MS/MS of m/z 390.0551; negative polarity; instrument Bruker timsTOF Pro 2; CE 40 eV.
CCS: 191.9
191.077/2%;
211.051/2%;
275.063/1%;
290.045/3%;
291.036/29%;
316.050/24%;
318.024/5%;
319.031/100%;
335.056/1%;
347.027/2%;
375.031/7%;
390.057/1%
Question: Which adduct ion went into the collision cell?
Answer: [M-H]-
Question: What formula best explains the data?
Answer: C20H13N3O4S
Question: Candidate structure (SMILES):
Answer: COc1ccc(C2c3c(oc4ccccc4c3=O)C(=O)N2c2nncs2)cc1
